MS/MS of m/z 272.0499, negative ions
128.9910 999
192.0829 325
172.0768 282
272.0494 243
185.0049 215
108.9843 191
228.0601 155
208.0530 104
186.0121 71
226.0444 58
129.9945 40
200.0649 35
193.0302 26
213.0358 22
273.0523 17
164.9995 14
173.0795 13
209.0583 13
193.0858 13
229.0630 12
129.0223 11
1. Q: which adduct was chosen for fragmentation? [M-H]-
2. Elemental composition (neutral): C12H13ClFNO3
3. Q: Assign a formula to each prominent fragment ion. 228.0601 C11H12ClFNO-; 226.0444 C11H10ClFNO-; 208.0530 C11H11ClNO-; 200.0649 C10H12ClFN-; 192.0829 C11H11FNO-; 172.0768 C11H10NO-; 128.9910 C6H3ClF-; 108.9843 C6H2Cl-
4. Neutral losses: CO2 (carbon dioxide) to 228.0601; CH2O2 (formic acid (or H2O + CO)) to 226.0444
5. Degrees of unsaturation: 6
6. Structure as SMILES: CCC(C(=O)O)N(C)C(=O)c1ccc(Cl)c(F)c1
7. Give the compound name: 2-[1-(4-chloro-3-fluorophenyl)-N-methylformamido]butanoic acid
8. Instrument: Bruker timsTOF Pro 2
9. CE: 20/40/60 eV combined
10. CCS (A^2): 221.8
